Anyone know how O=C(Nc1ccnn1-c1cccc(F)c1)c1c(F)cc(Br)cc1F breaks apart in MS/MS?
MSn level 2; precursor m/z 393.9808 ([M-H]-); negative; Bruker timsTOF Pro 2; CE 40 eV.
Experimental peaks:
  78.919 (5)
  170.925 (32)
  190.931 (100)
